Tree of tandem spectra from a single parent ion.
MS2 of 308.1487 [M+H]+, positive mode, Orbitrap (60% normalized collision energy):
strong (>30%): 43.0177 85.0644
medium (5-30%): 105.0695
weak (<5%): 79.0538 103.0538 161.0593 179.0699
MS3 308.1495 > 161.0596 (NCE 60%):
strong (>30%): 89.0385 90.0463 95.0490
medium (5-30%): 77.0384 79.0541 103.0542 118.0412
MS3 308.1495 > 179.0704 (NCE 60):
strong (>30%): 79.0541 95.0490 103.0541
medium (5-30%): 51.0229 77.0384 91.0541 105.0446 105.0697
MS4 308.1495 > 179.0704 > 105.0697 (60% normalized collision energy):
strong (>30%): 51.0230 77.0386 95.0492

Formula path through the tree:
C16H22NO5+ -(C6H13NO3)-> C10H9O2+
C16H22NO5+ -(C6H11NO2)-> C10H11O3+ -(C2H2O3)-> C8H9+
formula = C16H21NO5
smiles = C1COC(C)(C(=O)NCCc2ccc(C(=O)O)cc2OC)C1
